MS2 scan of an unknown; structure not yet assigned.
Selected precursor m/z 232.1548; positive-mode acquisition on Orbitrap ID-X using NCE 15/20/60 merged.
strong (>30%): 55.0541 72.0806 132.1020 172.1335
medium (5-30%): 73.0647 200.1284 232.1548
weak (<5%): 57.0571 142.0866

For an [M+H]+ ion, the uncharged species has mass 232.1548 - 1.0073 = 231.1475 Da.
Candidate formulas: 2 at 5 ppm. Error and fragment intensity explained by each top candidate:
C11H21NO4 +2.0 ppm, 100%
C12H17N5 -3.8 ppm, 43%
C12H17N5 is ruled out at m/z 172.1335, a fragment that C11H21NO4 explains as C9H18NO2+.
Formula C11H21NO4 matches the most product ion signal (+2.0 ppm, 2 rings plus double bonds).
Given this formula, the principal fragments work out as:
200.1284 C10H18NO3+, loss of methanol (CH4O)
172.1335 C9H18NO2+, loss of C2H4O2
132.1020 C6H14NO2+, loss of C5H8O2
73.0647 C4H9O+, loss of C7H13NO3
72.0806 C4H10N+, loss of C7H12O4; valine immonium
55.0541 C4H7+, loss of C7H15NO4
Annotated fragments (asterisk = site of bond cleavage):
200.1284 *C(=O)C(NC(=O)C(O)C(C)C)C(C)C
172.1335 *C(NC(=O)C(O)C(C)C)C(C)C
132.1020 *NC(C(=O)OC)C(C)C
73.0647 *C(O)C(C)C
Formula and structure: C11H21NO4; COC(=O)C(NC(=O)C(O)C(C)C)C(C)C
